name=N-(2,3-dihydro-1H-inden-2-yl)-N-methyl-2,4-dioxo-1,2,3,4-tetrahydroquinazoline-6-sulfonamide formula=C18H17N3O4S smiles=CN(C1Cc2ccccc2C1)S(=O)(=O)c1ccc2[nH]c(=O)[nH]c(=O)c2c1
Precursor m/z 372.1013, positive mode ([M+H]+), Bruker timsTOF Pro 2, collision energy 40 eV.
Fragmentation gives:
dominant (over 30%): 117.070 | intermediate (5 to 30%): 115.054 91.055 | minor (up to 5%): 161.033
CCS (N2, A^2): 186.6
